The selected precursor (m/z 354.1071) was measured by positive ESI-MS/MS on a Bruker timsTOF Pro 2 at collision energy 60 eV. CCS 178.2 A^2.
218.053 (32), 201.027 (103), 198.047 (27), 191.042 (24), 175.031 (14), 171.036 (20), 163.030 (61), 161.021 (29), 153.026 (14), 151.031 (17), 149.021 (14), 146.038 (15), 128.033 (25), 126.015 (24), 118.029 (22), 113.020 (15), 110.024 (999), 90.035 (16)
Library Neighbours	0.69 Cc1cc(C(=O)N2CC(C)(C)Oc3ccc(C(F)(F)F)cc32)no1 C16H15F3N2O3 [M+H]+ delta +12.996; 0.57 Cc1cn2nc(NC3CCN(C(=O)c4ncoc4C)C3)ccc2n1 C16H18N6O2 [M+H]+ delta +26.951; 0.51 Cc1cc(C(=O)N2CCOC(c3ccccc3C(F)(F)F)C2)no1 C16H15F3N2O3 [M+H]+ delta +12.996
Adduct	[M+H]+
Formula	C16H14F3N3O3
Smiles	c1c(-c2nc(-c3ccc(OC(C)C)cc3C(F)(F)F)no2)noc1C
